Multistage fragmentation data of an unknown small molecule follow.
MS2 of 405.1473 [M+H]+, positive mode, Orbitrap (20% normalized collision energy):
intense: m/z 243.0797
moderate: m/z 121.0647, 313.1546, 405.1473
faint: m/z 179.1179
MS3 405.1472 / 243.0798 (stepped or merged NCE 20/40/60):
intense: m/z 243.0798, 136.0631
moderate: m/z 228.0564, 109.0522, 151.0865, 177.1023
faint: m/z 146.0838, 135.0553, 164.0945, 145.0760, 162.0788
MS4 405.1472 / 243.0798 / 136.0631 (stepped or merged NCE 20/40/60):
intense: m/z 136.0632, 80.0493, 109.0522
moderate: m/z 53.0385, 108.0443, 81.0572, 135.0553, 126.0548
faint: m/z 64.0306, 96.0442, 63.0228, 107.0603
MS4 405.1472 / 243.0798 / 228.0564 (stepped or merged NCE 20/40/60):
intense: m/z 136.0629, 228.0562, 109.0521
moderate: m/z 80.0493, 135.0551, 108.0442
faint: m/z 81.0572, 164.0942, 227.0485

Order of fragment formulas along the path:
C20H25N2O5S+, minus C10H10O2 gives C10H15N2O3S+, minus C3H7O2S gives C7H8N2O+
C20H25N2O5S+, minus C10H10O2 gives C10H15N2O3S+, minus CH3 gives C9H12N2O3S+
1. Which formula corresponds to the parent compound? C20H24N2O5S
2. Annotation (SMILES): COc1ccc(CCC(=O)Nc2cc(N3CCCS3(=O)=O)ccc2OC)cc1
